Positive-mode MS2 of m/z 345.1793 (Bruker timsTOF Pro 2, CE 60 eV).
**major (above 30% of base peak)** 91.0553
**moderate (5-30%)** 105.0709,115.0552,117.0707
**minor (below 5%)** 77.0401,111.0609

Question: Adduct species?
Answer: [M+H]+
Question: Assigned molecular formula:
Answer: C17H23F3N2O2
Question: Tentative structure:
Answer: c1ccccc1CC(CO)NC(=O)NC1CCC(C(F)(F)F)CC1
